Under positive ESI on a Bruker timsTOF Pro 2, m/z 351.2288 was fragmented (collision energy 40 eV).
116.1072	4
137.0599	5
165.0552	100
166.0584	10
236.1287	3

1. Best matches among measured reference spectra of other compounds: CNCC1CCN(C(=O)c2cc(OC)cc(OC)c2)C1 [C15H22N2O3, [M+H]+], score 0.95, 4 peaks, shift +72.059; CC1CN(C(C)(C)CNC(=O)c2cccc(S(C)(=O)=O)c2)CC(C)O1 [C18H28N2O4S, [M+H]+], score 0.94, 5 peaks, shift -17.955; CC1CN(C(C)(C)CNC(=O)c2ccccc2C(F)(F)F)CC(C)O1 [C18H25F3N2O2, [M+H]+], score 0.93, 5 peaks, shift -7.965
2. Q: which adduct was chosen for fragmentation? [M+H]+
3. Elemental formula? C19H30N2O4
4. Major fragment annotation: 165.0552 C9H9O3+, 137.0599 C8H9O2+, 116.1072 C6H14NO+
5. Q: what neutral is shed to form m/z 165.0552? C10H22N2O
6. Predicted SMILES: COc1ccc(C(=O)NCC(C)(C)N2CC(C)OC(C)C2)cc1OC
